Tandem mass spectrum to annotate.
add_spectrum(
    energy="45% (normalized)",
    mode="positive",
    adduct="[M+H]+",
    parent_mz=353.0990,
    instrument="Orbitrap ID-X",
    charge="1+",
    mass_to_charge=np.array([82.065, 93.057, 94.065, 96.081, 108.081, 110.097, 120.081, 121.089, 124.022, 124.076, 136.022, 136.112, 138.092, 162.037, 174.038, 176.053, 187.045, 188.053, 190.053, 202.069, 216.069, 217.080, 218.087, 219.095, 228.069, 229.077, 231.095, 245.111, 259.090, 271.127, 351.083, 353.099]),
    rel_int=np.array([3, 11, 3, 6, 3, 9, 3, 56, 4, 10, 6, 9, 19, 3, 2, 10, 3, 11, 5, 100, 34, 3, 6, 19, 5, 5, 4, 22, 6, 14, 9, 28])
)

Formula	C16H20N2O3S2
Smiles	O=S1(=O)CC(O)C(N2CCC(c3nc4ccccc4s3)CC2)C1
